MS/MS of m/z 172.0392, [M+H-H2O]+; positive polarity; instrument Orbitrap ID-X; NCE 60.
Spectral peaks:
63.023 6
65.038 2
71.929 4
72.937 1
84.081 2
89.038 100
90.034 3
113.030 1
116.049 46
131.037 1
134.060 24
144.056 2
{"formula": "C10H7NO3", "smiles": "O=C(O)c1ccc2cccnc2c1O"}
